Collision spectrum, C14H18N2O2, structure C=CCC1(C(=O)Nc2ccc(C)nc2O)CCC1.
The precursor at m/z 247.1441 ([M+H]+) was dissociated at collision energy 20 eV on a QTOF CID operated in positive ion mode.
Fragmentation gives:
# m/z (Th)	INTENSITY	annotation
95.086	100	C7H11+
229.134	33	C14H17N2O+
125.071	8	C6H9N2O+
247.145	7	C14H19N2O2+
67.055	7	C5H7+
93.071	5	C7H9+
135.056	4	C7H7N2O+
201.103	3	C12H13N2O+
Ion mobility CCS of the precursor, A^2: 157.6
